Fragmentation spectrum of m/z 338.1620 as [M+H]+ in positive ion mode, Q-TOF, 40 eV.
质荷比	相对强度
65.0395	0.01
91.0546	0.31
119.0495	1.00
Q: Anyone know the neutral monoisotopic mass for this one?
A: 337.1539
Q: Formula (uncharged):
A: C18H19N5O2
Q: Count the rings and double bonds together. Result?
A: 12
Q: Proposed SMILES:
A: Cc1ccc(C(=O)N2CCCC(c3nc(-c4ncc[nH]4)no3)C2)cc1
